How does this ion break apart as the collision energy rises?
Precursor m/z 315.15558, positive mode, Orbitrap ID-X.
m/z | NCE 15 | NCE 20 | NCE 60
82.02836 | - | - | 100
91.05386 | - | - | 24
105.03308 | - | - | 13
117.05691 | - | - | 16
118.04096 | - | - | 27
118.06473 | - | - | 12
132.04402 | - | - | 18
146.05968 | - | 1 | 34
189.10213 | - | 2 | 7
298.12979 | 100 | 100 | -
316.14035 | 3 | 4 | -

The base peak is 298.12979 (C15H16N5O2+) when the collision energy is low and 82.02836 (C4H4NO+) when it is high.
Determine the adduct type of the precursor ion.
[M+H]+
Key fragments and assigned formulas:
298.12979 C15H16N5O2+; 146.05968 C9H8NO+; 132.04402 C8H6NO+; 118.06473 C8H8N+; 117.05691 C8H7N+; 105.03308 C7H5O+; 82.02836 C4H4NO+
Formula:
C15H18N6O2
Report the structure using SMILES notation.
Cn1nncc1C(=O)N1CCN(c2ccc(C(N)=O)cc2)CC1
